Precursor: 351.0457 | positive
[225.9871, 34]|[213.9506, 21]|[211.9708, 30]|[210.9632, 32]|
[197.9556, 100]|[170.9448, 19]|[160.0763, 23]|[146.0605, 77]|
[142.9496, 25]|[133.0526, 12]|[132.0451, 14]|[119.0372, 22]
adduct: [M+H]+
formula: C14H15BrN4O2
groups: amide, benzene ring, aryl bromide
smiles: CC1CN(C(=O)CCn2ccnn2)c2cc(Br)ccc2O1
instrument: Bruker timsTOF Pro 2
collision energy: 60 eV
ccs: 178.5
